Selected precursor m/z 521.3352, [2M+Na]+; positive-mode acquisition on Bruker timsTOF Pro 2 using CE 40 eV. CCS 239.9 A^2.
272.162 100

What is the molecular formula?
C15H23NO2
